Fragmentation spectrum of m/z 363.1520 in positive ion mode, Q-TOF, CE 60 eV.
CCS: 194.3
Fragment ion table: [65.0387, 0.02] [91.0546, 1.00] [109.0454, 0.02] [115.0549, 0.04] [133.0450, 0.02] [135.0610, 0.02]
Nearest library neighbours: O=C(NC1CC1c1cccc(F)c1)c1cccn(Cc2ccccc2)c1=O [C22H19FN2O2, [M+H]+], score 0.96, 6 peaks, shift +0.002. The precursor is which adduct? [M+H-H2O]+. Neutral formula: C22H24N2O2S. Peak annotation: 115.0549 C9H7+; 91.0546 C7H7+. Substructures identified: amide, lactam, thioether, benzene ring. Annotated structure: Cc1ccc(CN(C(=O)CC2Sc3ccccc3NC2=O)C2CC2)cc1C.
